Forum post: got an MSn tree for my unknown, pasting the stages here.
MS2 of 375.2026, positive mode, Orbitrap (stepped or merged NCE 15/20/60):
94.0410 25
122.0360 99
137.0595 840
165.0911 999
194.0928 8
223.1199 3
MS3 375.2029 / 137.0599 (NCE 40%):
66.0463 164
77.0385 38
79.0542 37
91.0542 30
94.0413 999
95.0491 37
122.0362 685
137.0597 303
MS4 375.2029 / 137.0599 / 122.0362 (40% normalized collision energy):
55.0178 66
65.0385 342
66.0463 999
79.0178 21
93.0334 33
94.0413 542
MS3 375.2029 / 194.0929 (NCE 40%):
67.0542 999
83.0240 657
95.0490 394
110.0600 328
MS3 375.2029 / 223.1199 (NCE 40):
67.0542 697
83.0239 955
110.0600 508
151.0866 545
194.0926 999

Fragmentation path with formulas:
C19H27N4O4+, minus C11H18N4O2 gives C8H9O2+, minus CH3 gives C7H6O2+
C19H27N4O4+, minus C10H15NO2 gives C9H12N3O2+
C19H27N4O4+, minus C9H12O2 gives C10H15N4O2+
Adduct:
[M+H]+
Q: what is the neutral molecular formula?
C19H26N4O4
Elucidated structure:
CCOc1ccc(CNC(=O)N2CCCC(c3nc(C)no3)C2)cc1OC
